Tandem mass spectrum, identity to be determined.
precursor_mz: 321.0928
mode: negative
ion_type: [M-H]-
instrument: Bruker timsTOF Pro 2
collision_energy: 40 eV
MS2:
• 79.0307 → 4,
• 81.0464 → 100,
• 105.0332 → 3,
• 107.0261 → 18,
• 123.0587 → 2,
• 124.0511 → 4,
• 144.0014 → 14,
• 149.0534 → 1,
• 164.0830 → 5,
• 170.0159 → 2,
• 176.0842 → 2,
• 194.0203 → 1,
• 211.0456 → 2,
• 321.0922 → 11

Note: [M-H]- assumed; M = 321.0928 + 1.0073 = 322.1001 Da.
Accurate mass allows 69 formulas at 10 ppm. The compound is C15H16ClFN4O (+1.3 ppm, 9 rings plus double bonds).
MS2 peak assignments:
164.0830 C8H10N3O-, loss of C7H5ClFN
144.0014 C6H4ClFN-, loss of C9H11N3O
124.0511 C5H6N3O-, loss of C10H9ClFN
79.0307 C4H3N2-, loss of C11H12ClFN2O
Observed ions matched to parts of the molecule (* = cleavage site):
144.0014 *N(*)c1ccc(F)c(Cl)c1
124.0511 *NC(=O)Cc1ncc[nH]1
79.0307 *Cc1ncc[nH]1
Structure: O=C(Cc1ncc[nH]1)NC1CCN(c2ccc(F)c(Cl)c2)C1 (C15H16ClFN4O).
